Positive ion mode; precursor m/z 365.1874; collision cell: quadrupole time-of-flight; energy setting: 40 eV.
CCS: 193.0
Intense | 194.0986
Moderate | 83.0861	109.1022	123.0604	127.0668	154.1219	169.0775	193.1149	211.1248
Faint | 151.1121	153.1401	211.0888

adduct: [M+H]+
formula: C19H25FN2O4
rdbe: 8
groups: carboxylic acid, amide, benzene ring, aryl fluoride
smiles: CC(=O)Nc1ccc(F)c(NC(=O)C(C)(CC(=O)O)C2CCCCC2)c1
